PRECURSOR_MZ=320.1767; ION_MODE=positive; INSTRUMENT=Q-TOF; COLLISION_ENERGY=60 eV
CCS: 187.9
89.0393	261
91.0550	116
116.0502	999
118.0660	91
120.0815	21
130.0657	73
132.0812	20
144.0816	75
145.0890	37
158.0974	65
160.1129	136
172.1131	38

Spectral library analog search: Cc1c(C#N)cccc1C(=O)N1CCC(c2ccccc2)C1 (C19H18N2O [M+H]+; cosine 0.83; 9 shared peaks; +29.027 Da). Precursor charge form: [M+H]+. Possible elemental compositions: C17H22FN3O2 (-0.6 ppm), C12H23ClFN7 (+2.1 ppm), C20H21N3O (+3.0 ppm); 22 CHNOPSFCl formulas within 10 ppm. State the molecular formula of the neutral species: C20H21N3O. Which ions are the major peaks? 160.1129 C11H14N+; 158.0974 C11H12N+; 144.0816 C10H10N+; 130.0657 C9H8N+; 118.0660 C8H8N+; 116.0502 C8H6N+; 91.0550 C7H7+; 89.0393 C7H5+. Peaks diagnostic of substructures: 91.0550 = benzyl/tropylium. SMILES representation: N#Cc1cccc(CNC2CCCN(c3ccc(C)cc3)C2=O)c1. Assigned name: 3-({[1-(4-methylphenyl)-2-oxopiperidin-3-yl]amino}methyl)benzonitrile.
